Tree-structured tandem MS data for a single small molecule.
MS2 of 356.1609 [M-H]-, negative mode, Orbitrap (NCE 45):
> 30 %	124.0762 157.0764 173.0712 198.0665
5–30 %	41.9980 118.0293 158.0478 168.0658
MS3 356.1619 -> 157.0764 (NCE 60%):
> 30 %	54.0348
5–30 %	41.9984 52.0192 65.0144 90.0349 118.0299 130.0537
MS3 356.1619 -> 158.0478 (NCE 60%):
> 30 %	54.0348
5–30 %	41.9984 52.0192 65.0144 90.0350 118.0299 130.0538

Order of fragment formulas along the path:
C19H22N3O4- -(C9H13NO4)-> C10H9N2-
C19H22N3O4- -(C10H16NO3)-> C9H6N2O-
Formula: C19H23N3O4
Smiles: COc1ccccc1-c1nn(C)cc1C(=O)NC1CCC(C(=O)O)CC1
Name: 4-[3-(2-methoxyphenyl)-1-methyl-1H-pyrazole-4-amido]cyclohexane-1-carboxylic acid
